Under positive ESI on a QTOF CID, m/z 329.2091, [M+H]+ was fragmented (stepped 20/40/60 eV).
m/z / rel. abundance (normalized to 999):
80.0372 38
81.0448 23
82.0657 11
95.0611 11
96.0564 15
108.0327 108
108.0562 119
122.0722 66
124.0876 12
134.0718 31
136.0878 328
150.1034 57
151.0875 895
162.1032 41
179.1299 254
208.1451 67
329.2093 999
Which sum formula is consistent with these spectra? C17H24N6O
Which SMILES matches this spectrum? CC(C)Cc1cc(C(=O)N2CCCN(c3cccnn3)CC2)[nH]n1
Name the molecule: 1-[3-(2-methylpropyl)-1H-pyrazole-5-carbonyl]-4-(pyridazin-3-yl)-1,4-diazepane
